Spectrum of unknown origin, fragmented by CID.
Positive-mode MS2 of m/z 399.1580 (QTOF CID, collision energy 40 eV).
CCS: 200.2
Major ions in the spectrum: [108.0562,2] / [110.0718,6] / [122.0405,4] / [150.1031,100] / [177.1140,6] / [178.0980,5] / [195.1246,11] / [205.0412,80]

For [M+H]+ the neutral molecule weighs 399.1580 - 1.0073 = 398.1507.
Of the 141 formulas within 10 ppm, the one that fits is C19H19FN6O3 (+1.1 ppm, RDBE 13).
Breaking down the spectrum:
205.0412 C10H6FN2O2+, loss of C9H14N4O
195.1246 C9H15N4O+, loss of C10H5FN2O2
177.1140 C9H13N4+, loss of C10H7FN2O3
150.1031 C8H12N3+, loss of C11H8FN3O3
110.0718 C5H8N3+, loss of C14H12FN3O3
Interpreted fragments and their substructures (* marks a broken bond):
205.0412 *C(=O)c1nn(-c2ccccc2F)cc1O
195.1246 *NC1CCCN(c2cnn(C)c2)C1=O
110.0718 *CN(*)c1cnn(C)c1
The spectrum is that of 1-(2-fluorophenyl)-4-hydroxy-N-[1-(1-methyl-1H-pyrazol-4-yl)-2-oxopiperidin-3-yl]-1H-pyrazole-3-carboxamide, C19H19FN6O3, SMILES Cn1cc(N2CCCC(NC(=O)c3nn(-c4ccccc4F)cc3O)C2=O)cn1.
